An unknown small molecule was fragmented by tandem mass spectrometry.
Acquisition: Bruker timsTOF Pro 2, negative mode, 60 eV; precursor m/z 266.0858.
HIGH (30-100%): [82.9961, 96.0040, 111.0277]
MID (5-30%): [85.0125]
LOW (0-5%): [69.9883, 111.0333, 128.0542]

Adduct [M-H]- -> M = 266.0858 + 1.0073 = 267.0931 Da
Mass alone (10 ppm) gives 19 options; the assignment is C13H17NO3S, error +0.6 ppm, RDBE 6.
Fragment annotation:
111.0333 C5H5NO2-, loss of C8H11OS
111.0277 C6H7S-, loss of C7H9NO3
96.0040 C5H4S-, loss of C8H12NO3
85.0125 C4H5S-, loss of C9H11NO3
82.9961 C4H3S-, loss of C9H13NO3
Which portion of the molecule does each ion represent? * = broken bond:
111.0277 *c1sccc1CC
96.0040 *Cc1ccsc1*
85.0125 *c1ccsc1*
82.9961 *c1ccsc1*
The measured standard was 1-(3-ethylthiophene-2-carbonyl)piperidine-4-carboxylic acid (C13H17NO3S), SMILES CCc1ccsc1C(=O)N1CCC(C(=O)O)CC1.
